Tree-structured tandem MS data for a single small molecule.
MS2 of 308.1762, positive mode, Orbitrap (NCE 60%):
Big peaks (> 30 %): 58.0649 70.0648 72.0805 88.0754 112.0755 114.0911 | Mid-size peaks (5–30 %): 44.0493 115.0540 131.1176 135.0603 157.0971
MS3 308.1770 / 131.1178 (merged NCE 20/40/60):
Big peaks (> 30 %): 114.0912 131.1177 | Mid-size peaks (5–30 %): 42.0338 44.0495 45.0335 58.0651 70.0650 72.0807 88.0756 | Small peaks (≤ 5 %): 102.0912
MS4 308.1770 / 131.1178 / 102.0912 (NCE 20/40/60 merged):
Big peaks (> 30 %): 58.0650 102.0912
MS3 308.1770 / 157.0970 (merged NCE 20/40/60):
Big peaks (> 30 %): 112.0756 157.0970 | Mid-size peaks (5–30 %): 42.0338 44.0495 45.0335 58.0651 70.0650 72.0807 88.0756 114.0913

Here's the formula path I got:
C16H23FN3O2+, minus C10H8FNO gives C6H15N2O+, minus CH3N gives C5H12NO+
C16H23FN3O2+, minus C9H10FN gives C7H13N2O2+
Which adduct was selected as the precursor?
[M+H]+
Candidate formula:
C16H22FN3O2
Canonical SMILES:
CN1CCOC(CNC(=O)NC2CC2c2cccc(F)c2)C1
